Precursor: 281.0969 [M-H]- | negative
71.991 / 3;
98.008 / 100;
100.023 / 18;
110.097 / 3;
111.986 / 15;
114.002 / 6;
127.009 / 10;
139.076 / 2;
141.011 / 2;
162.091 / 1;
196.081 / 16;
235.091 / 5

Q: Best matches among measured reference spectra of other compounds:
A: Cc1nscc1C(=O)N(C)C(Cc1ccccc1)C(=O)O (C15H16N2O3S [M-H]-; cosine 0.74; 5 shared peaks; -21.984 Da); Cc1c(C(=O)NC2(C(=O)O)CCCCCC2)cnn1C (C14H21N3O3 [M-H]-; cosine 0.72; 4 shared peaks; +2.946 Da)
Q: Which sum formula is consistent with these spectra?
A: C13H18N2O3S
Q: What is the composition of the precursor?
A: C13H17N2O3S-
Q: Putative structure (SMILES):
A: Cc1nscc1C(=O)NC1(C(=O)O)CCCCCC1
Q: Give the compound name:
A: 1-(3-methyl-1,2-thiazole-4-amido)cycloheptane-1-carboxylic acid
Q: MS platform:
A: Bruker timsTOF Pro 2
Q: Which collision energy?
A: 40 eV
Q: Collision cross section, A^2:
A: 167.2
